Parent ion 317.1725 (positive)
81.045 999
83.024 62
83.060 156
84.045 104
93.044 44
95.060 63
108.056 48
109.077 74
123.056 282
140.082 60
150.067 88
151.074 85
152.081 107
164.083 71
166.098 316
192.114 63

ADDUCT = [M+H]+
FORMULA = C15H20N6O2
FRAGMENTS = 166.098 C8H12N3O+, 152.081 C7H10N3O+, 123.056 C6H7N2O+, 83.060 C4H7N2+, 81.045 C4H5N2+
SMILES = COc1cc(C)nc(N2CCN(C(=O)Cn3cccn3)CC2)n1
INSTRUMENT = Bruker timsTOF Pro 2
COLLISION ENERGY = 60 eV
CCS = 164.8
